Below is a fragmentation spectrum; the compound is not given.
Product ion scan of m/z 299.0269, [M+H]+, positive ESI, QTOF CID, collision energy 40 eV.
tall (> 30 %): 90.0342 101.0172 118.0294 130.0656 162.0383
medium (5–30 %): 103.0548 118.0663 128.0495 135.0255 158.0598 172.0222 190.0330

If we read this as [M+H]+, the neutral should be 299.0269 - 1.0073 = 298.0196 Da.
With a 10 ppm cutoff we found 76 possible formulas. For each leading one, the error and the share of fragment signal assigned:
C10H10N4O3S2 +0.6 ppm, 100%
C7H6ClF3N6O2 +1.1 ppm, 100%
C10H8ClFN6S -2.5 ppm, 100%
C7H8F2N4O5S +4.3 ppm, 100%
Coverage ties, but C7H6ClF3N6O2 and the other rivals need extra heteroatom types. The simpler C10H10N4O3S2 is right (+0.6 ppm; RDBE 8).
Proposed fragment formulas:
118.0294 C7H4NO+, loss of C3H7N3O2S2
101.0172 C3H5N2S+, loss of C7H6N2O3S
90.0342 C6H4N+, loss of C4H7N3O3S2
Cleaved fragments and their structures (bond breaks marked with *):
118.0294 *C(=O)Nc1ccc(*)cc1
101.0172 *c1snnc1C
90.0342 *Nc1ccc(*)cc1
Record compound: 4-methyl-N-(4-sulfamoylphenyl)-1,2,3-thiadiazole-5-carboxamide [C10H10N4O3S2] Cc1nnsc1C(=O)Nc1ccc(S(N)(=O)=O)cc1
